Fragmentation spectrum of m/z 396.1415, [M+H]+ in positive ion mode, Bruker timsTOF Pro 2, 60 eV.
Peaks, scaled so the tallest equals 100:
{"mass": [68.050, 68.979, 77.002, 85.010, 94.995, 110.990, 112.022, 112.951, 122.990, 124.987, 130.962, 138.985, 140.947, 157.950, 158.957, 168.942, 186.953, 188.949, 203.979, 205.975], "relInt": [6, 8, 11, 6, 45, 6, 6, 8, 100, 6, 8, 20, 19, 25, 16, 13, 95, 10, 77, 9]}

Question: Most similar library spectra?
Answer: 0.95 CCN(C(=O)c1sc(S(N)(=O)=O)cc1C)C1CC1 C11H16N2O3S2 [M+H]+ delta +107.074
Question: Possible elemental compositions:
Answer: C18H25N3O3S2 (+1.2 ppm), C12H19F2N7O6 (-5.7 ppm), C12H23FN7O3PS (+9.5 ppm); 132 CHNOPSFCl formulas within 10 ppm
Question: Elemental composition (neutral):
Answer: C18H25N3O3S2
Question: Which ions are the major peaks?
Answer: 203.979 C6H6NO3S2+; 186.953 C6H3O3S2+; 122.990 C6H3OS+
Question: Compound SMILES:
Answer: CCc1ccc(C(CNC(=O)c2sc(S(N)(=O)=O)cc2C)N(C)C)cc1
Question: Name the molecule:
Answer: N-[2-(dimethylamino)-2-(4-ethylphenyl)ethyl]-3-methyl-5-sulfamoylthiophene-2-carboxamide
